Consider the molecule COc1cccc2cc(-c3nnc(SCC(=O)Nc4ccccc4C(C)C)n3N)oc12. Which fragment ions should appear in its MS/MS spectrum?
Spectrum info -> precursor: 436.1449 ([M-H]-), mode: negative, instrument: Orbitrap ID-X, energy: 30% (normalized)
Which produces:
# MAJOR, >30%
347.151 301.039 [C13H9N4O3S-] 261.044 [C11H9N4O2S-]
# MODERATE, 5-30%
362.161 346.143 260.036 246.033 [C11H8N3O2S-] 245.026 206.064 [C11H12NOS-]
# MINOR, <5%
333.135 57.975 [CNS-]
